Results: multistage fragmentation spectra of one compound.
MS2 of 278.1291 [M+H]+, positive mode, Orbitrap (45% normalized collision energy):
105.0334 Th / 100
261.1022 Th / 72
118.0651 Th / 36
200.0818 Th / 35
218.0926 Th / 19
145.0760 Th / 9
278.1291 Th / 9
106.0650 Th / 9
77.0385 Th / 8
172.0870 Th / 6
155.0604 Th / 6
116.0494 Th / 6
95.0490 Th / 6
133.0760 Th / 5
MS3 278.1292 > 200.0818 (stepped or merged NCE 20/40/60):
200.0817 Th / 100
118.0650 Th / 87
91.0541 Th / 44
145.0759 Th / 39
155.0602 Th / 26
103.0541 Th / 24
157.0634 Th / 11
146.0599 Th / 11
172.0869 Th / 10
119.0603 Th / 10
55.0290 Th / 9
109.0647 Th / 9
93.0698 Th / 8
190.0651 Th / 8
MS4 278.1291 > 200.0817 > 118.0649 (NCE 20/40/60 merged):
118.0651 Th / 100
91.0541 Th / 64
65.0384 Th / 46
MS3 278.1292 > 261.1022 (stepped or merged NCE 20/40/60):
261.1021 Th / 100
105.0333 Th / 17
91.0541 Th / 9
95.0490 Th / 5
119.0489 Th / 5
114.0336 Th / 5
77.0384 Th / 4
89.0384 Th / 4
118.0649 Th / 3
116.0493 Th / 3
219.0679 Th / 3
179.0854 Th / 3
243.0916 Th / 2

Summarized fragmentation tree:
C17H16N3O+ -(C6H6)-> C11H10N3O+
C17H16N3O+ -(H3N)-> C17H13N2O+
1. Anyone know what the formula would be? C17H15N3O
2. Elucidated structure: Cc1ccc(-n2cnc(N)c2C(=O)c2ccccc2)cc1
